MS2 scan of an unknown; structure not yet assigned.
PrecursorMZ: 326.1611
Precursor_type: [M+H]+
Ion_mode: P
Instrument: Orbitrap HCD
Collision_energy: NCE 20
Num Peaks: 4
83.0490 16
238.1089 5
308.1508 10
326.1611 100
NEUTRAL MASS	325.1539
NEUTRAL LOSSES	H2O (water) to 308.1508
FORMULA	C17H19N5O2
RDBE	11
SMILES	Cc1nc(NCC2(O)CCOC2)c2cnn(-c3ccccc3)c2n1
